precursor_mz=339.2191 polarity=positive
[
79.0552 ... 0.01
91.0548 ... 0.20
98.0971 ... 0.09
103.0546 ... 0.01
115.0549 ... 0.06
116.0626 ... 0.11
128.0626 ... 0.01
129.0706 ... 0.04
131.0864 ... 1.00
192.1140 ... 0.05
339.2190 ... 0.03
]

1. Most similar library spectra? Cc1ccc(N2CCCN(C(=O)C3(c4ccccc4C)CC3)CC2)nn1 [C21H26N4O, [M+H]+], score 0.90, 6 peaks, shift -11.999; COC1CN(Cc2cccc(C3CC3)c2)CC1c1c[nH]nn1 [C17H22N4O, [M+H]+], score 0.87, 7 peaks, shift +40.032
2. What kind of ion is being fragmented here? [M+H]+
3. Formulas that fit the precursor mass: C20H26N4O (+3.4 ppm), C16H31FO6 (+4.0 ppm), C18H36Cl2O (-7.4 ppm), C19H30O5 (+7.4 ppm); 24 CHNOPSFCl formulas within 10 ppm
4. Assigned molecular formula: C20H26N4O
5. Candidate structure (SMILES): O=C(NCc1ccc(C2CC2)cc1)N1CCC(Cn2cccn2)CC1
6. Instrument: Bruker timsTOF Pro 2
7. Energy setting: 20/40/60 eV combined
8. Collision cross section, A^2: 175.9
